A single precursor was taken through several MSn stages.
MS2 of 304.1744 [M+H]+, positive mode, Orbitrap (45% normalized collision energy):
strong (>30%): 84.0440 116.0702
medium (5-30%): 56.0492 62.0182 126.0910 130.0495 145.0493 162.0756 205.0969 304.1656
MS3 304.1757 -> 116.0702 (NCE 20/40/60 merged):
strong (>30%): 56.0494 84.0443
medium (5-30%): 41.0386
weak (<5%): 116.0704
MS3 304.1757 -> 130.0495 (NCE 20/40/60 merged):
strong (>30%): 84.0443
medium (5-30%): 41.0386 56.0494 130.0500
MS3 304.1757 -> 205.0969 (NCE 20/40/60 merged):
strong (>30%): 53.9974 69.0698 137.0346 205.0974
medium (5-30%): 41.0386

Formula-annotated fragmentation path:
C14H26NO6+ -(C9H16O4)-> C5H10NO2+
C14H26NO6+ -(C9H18O3)-> C5H8NO3+
Q: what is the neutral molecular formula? C14H25NO6
Deduced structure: C(=O)(CCC(NC(=O)OC(C)C)C(=O)OC(C)(C)C)OC
